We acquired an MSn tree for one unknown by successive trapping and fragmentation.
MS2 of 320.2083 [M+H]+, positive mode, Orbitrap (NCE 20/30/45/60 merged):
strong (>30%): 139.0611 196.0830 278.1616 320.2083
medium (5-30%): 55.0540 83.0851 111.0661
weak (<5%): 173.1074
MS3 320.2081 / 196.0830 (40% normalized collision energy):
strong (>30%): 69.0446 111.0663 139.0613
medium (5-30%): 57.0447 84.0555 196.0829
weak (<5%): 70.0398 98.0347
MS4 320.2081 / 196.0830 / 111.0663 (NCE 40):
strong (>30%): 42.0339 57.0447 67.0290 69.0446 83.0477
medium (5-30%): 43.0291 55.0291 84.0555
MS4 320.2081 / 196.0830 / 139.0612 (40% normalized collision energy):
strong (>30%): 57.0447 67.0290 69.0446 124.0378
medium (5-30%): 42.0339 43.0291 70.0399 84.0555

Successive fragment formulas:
C16H26N5O2+, minus C9H16 gives C7H10N5O2+, minus C2H3NO gives C5H7N4O+
FORMULA	C16H25N5O2
NAME	8-(cyclohexylamino)-7-isopropyl-1,3-dimethyl-3,7-dihydro-1H-purine-2,6-dione
SMILES	Cn1c(=O)c2c(nc(NC3CCCCC3)n2C(C)C)n(C)c1=O
